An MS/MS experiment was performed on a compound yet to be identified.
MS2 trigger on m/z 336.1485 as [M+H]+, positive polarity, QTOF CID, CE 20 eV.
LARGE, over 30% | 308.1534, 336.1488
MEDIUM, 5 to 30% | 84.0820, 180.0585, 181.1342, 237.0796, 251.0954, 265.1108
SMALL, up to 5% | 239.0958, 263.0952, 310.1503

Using [M+H]+, the arithmetic 336.1485 - 1.0073 gives 335.1412 Da for M.
Accurate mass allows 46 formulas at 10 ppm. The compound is C17H22ClN3O2 (+3.5 ppm, 8 rings plus double bonds).
Fragments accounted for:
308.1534 C16H23ClN3O+, loss of carbon monoxide (CO)
251.0954 C13H16ClN2O+, loss of C4H7NO
237.0796 C12H14ClN2O+, loss of C5H9NO
181.1342 C10H17N2O+, loss of C7H6ClNO
180.0585 C10H11ClN+, loss of C7H12N2O2
Which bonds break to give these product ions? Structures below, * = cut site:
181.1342 *CCCC(*)N1CCCN(C)C(=O)C1
Formula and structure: C17H22ClN3O2; CN1CCCN(C2CCCN(c3ccccc3Cl)C2=O)CC1=O
